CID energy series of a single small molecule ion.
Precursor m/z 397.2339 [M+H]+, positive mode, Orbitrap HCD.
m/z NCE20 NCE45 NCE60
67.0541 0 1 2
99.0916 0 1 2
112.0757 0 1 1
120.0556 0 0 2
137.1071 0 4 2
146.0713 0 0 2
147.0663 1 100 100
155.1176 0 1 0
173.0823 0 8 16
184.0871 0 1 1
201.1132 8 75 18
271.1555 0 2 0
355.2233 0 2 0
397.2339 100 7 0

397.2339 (C21H29N6O2+) rules the low-energy spectrum, and 147.0663 (C7H7N4+) rules the high-energy one.
1. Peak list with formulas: 201.1132 C11H13N4+; 173.0823 C9H9N4+; 147.0663 C7H7N4+
2. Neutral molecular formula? C21H28N6O2
3. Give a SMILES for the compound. C1CN(c2nccn3nccc23)CCC1OCC#CCN1CCN(C(C)=O)CC1
